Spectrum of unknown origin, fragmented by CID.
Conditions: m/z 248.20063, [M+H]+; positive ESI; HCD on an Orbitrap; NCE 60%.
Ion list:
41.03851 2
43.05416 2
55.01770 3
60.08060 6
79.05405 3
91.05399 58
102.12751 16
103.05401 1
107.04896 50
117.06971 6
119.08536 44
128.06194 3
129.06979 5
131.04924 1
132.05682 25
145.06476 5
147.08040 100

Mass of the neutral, [M+H]+ basis: 248.20063 - 1.0073 = 247.1934 Da
A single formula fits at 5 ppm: C16H25NO (-1.1 ppm; RDBE 5).
Proposed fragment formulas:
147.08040 C10H11O+, loss of C6H15N
145.06476 C10H9O+, loss of C6H17N
132.05682 C9H8O+, loss of C7H18N
119.08536 C9H11+, loss of C7H15NO
117.06971 C9H9+, loss of C7H17NO
107.04896 C7H7O+, loss of C9H19N
102.12751 C6H16N+, loss of C10H10O
91.05399 C7H7+, loss of C9H19NO; benzyl/tropylium
60.08060 C3H10N+, loss of C13H16O
Here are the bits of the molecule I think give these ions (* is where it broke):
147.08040 *C1CCc2cccc(O)c2C1
145.06476 *C1CCc2cccc(O)c2C1
132.05682 *CCc1cccc(O)c1C*
102.12751 *N(CCC)CCC
The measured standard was 8-OH-Dpat (C16H25NO), SMILES CCCN(CCC)C1CCc2cccc(O)c2C1.
